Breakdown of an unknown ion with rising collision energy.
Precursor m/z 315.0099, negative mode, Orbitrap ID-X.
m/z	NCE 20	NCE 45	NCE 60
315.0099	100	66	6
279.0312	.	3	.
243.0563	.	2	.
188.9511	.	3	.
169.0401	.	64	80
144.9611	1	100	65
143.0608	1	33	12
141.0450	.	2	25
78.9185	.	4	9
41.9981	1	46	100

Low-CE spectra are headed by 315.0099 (C16H9Cl2N2O-); high-CE spectra are headed by 41.9981 (CNO-).
ADDUCT	[M-H]-
FRAGMENTS	169.0401 C10H5N2O-; 144.9611 C6H3Cl2-; 143.0608 C9H7N2-; 141.0450 C9H5N2-; 41.9981 CNO-
FORMULA	C16H10Cl2N2O
SMILES	O=C(Nc1cnc2ccccc2c1)c1ccc(Cl)c(Cl)c1
NAME	3,4-dichloro-N-(quinolin-3-yl)benzamide
